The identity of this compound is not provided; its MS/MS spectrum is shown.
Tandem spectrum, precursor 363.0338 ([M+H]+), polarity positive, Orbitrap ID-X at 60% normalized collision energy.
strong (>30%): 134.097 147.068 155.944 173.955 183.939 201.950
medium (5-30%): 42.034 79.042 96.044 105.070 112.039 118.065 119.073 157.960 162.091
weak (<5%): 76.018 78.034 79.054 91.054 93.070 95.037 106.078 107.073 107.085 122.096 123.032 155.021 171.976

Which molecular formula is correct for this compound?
C16H15BrN2O3
Structure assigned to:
[methyl(3-methylphenyl)carbamoyl]methyl 5-bromopyridine-3-carboxylate
Tentative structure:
C(OC(=O)c1cncc(Br)c1)C(=O)N(C)c1cccc(C)c1
